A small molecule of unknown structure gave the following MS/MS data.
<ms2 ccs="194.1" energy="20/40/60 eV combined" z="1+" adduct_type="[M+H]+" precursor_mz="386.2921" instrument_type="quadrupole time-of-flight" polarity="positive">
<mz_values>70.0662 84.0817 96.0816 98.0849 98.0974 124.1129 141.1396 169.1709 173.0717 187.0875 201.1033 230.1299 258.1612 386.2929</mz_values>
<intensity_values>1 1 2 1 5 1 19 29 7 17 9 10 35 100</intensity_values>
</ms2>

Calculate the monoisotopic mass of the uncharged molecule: 385.2842. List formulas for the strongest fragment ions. 258.1612 C15H20N3O+, 169.1709 C10H21N2+, 141.1396 C8H17N2+. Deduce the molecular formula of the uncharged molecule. C22H35N5O. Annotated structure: CC(C)N1CCN(CCCN2CCC(n3c(=O)[nH]c4ccccc43)CC2)CC1.
